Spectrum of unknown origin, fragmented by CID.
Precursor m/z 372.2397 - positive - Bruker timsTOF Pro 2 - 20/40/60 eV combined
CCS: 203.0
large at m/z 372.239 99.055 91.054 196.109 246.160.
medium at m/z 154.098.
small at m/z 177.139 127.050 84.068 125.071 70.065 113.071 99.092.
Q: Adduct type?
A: [M+H]+
Q: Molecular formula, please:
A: C20H29N5O2
Q: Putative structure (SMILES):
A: O=C(NCCN1CCN(Cc2ccccc2)CC1)N1CC(=O)N(C2CC2)C1
